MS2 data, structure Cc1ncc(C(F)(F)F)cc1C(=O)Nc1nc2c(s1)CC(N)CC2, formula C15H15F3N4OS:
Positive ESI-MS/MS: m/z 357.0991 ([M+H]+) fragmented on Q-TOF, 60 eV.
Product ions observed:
LARGE, over 30%: m/z 140.031 160.037 [C7H5F3N+]
MEDIUM, 5 to 30%: m/z 91.043 113.020 133.027
SMALL, up to 5%: m/z 94.066 120.025 [C7H3FN+] 148.032 178.048 188.032 [C8H5F3NO+]
